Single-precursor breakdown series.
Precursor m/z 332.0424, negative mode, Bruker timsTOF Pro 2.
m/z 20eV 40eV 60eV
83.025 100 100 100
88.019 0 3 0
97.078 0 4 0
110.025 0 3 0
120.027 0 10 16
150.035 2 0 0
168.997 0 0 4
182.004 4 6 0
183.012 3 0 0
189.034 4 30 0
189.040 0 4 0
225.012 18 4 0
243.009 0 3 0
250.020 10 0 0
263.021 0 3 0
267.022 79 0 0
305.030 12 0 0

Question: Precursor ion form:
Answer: [M-H]-
Question: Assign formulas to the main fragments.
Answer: 267.022 C11H7ClFN3O2-, 120.027 C4H4F2NO-, 83.025 C3H3N2O-
Question: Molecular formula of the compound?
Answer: C13H11ClF3N3O2
Question: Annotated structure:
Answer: Cc1nc(C(NC(=O)C(C)(F)F)c2ccc(Cl)c(F)c2)no1
